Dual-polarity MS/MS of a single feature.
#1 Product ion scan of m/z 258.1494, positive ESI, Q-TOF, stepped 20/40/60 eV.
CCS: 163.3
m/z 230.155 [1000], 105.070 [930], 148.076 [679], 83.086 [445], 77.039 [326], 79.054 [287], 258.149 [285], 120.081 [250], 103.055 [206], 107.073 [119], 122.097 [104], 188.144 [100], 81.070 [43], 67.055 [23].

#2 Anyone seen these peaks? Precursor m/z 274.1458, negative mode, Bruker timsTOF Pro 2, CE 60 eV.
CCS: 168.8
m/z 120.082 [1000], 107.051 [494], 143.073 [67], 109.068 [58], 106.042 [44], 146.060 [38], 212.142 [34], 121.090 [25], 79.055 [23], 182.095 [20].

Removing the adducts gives 275.1527 from 258.1494 as [M+H-H2O]+; 275.1531 from 274.1458 as [M-H]-.
What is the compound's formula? C16H21NO3
Key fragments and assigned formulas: from the [M+H-H2O]+ precursor, 230.155 C15H20NO+; 148.076 C9H10NO+; 105.070 C8H9+; 83.086 C6H11+; 77.039 C6H5+
Structure, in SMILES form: Cc1cccc(NC(=O)CC2(C(=O)O)CCCC2)c1C
Compound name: 1-{[(2,3-dimethylphenyl)carbamoyl]methyl}cyclopentane-1-carboxylic acid
